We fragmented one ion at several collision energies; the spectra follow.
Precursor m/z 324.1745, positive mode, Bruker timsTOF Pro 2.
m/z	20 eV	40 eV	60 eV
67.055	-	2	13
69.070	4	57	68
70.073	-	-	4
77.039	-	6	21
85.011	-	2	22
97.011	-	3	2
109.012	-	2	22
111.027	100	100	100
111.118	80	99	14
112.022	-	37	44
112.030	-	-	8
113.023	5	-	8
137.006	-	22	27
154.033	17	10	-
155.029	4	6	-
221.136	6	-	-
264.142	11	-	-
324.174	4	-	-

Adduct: [M+H]+. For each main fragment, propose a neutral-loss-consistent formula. 264.142 C15H22NOS+, 154.033 C7H8NOS+, 137.006 C7H5OS+, 112.022 C5H6NS+, 111.118 C8H15+, 111.027 C6H7S+, 109.012 C6H5S+, 85.011 C4H5S+. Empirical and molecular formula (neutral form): C16H25N3O2S. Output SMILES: C(CC(=O)NC1(C)CCC(C)CC1)(NC(N)=O)c1cccs1.
